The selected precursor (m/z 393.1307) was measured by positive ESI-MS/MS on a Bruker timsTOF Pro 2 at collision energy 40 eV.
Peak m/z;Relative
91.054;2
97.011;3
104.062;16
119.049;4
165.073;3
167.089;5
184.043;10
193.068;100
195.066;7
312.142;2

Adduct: [M+H]+
Neutral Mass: 392.1228
Candidate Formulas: C19H24N2O3S2 (+1.5 ppm), C18H19F2N4O2P (+5.2 ppm), C11H25FN4O6S2 (+8.8 ppm); 161 CHNOPSFCl formulas within 10 ppm
Formula: C19H24N2O3S2
Smiles: NS(=O)(=O)Cc1ccc(CNC(=O)c2cc3c(s2)CCCCCC3)cc1
